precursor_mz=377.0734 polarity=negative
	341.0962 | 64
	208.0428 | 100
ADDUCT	[M+Cl]-
NEUTRAL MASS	342.1038
FORMULA	C18H18N2O3S
PRECURSOR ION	C18H18ClN2O3S-
SMILES	c1cc(C)ccc1NC(=O)CS(=O)(=O)c1cn(C)c2ccccc12
INSTRUMENT	Orbitrap ID-X
COLLISION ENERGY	NCE 20
